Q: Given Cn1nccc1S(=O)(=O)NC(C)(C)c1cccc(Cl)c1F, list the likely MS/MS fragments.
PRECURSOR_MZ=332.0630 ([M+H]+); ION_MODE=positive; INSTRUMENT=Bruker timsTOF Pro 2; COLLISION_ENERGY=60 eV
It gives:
strong (>30%): 79.9810 83.0613
medium (5-30%): 81.0457 82.0534 143.0062 162.0341
weak (<5%): 97.0403
Ion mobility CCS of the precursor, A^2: 163.3
